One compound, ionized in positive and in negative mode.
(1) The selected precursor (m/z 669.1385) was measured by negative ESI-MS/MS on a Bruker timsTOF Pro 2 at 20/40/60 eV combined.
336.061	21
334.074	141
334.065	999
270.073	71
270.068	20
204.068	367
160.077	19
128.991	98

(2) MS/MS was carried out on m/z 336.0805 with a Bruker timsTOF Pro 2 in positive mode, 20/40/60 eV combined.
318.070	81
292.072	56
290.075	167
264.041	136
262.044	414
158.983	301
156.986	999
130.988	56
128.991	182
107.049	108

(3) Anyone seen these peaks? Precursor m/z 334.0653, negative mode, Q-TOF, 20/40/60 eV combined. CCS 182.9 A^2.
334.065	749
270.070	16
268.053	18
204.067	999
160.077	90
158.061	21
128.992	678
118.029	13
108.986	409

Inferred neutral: 335.0729 from 669.1385 as [2M-H]-; 335.0732 from 336.0805 as [M+H]+; 335.0726 from 334.0653 as [M-H]-
1. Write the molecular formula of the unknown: C17H15ClFNO3
2. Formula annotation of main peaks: from the [M-H]- precursor, 204.067 C11H10NO3-, 160.077 C10H10NO-, 128.992 C6H3ClF-
3. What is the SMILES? CC(Cc1ccc(NC(=O)c2ccc(Cl)cc2F)cc1)C(=O)O
